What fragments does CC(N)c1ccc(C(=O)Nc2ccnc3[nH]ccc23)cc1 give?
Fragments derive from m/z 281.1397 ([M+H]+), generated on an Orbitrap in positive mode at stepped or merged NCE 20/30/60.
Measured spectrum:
m=103.054 h=11
m=105.033 h=25
m=105.057 h=10
m=131.049 h=26
m=135.055 h=76
m=148.076 h=16
m=264.113 h=100
m=281.140 h=12
